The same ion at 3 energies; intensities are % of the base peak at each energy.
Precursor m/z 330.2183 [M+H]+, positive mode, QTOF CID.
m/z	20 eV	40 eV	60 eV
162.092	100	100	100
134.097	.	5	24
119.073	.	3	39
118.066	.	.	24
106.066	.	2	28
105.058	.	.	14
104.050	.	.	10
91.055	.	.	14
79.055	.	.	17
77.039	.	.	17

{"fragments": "162.092 C10H12NO+; 134.097 C9H12N+; 119.073 C8H9N+; 118.066 C8H8N+; 106.066 C7H8N+; 105.058 C7H7N+; 91.055 C7H7+; 79.055 C6H7+", "formula": "C19H27N3O2", "smiles": "C1CN(C(=O)c2ccc(N(C)CC)cc2)CCC1NC(=O)C1CC1", "name": "N-(1-{4-[ethyl(methyl)amino]benzoyl}piperidin-4-yl)cyclopropanecarboxamide"}
